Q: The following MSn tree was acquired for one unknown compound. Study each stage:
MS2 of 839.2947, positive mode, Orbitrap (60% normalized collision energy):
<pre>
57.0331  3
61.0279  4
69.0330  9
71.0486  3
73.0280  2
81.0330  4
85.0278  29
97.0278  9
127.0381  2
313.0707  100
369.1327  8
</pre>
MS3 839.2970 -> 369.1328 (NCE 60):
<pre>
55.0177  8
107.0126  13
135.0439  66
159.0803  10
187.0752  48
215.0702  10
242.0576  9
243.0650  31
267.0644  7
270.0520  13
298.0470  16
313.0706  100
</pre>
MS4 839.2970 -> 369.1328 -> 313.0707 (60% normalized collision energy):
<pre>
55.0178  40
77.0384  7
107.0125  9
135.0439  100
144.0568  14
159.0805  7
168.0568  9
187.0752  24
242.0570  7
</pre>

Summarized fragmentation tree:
C39H51O20+ -(C18H30O14)-> C21H21O6+ -(C4H8)-> C17H13O6+
{"adduct": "[M+H]+", "formula": "C39H50O20", "class": "Flavonoids", "smiles": "O(C1OC(CO)C(O)C(O)C1O)C1C(O)C(C)OC(Oc2c(-c3ccc(OC)cc3)oc3c(CC=C(C)C)c(OC4OC(CO)C(O)C(O)C4O)cc(O)c3c2=O)C1O", "name": "Epimedin A1", "reported_from": "Vancouveria hexandra"}
